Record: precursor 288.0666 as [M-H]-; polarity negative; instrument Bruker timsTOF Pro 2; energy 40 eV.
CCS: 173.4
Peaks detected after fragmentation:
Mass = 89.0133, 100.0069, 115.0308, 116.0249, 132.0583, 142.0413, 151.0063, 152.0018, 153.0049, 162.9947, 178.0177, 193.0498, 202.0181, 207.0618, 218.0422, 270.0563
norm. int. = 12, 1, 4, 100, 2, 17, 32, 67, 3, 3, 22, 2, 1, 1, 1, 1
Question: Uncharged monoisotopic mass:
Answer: 289.0730
Question: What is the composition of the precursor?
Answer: C13H11ClN5O-
Question: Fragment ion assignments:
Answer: 178.0177 C8H5ClN3-, 152.0018 C6H3ClN3-, 151.0063 C7H4ClN2-, 142.0413 C8H4N3-, 116.0249 C6H2N3-
Question: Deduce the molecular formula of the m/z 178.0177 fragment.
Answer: C8H5ClN3-
Question: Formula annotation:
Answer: C13H12ClN5O
Question: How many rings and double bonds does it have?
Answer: 10
Question: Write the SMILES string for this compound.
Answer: N#Cc1cnc(NC2CC(O)C2n2cccn2)c(Cl)c1
